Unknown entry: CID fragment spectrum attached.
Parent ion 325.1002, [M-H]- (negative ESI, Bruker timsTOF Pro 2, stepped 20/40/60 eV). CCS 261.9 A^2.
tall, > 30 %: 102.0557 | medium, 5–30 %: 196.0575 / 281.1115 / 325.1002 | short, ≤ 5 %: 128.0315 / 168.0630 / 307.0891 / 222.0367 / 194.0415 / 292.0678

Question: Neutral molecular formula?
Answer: C15H16F2N2O4
Question: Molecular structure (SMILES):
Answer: c1(F)cc(F)cc(N2CCC(C(=O)N(C)C(C)C(=O)O)C2=O)c1
